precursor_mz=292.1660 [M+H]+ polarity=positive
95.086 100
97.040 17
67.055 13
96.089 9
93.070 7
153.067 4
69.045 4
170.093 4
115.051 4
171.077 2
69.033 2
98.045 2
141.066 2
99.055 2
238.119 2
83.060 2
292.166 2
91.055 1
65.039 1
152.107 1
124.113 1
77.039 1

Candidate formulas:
C15H21N3O3 (+1.5 ppm), C13H23F2N3S (+2.2 ppm), C15H24ClF2N (+7.5 ppm); 14 CHNOPSFCl formulas within 10 ppm
State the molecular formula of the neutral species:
C15H21N3O3
Determine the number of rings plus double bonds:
7
SMILES:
Cc1noc(COC2CN(C(=O)C3CC=CCC3C)C2)n1
Which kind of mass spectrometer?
Bruker timsTOF Pro 2
CE:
40 eV
Collision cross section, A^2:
166.1
